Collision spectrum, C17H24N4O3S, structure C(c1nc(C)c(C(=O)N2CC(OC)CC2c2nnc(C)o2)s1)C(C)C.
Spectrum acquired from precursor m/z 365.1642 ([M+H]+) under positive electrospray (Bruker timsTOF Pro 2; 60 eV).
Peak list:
Major (30-100%): m/z 154.069
Moderate (5-30%): m/z 70.996	84.082	112.022	140.018	156.085	182.015	182.064
Minor (0-5%): m/z 101.043	111.014	139.035	225.069
CCS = 184.8
